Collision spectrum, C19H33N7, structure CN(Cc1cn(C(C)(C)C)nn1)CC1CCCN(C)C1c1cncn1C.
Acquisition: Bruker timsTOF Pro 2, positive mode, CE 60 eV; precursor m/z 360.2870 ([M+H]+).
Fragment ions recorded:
above 30% of base peak | 70.0652 [C4H8N+],94.0653 [C6H8N+],95.0732 [C6H9N+],96.0693 [C5H8N2+],108.0810 [C7H10N+],110.0969 [C7H12N+],125.0822 [C5H9N4+]
5-30% | 68.0495 [C4H6N+],77.0382 [C6H5+],80.0492 [C5H6N+],81.0700 [C6H9+],82.0401 [C3H4N3+],82.0526 [C4H6N2+],82.0650 [C5H8N+],95.0610 [C5H7N2+],97.0754 [C5H9N2+]
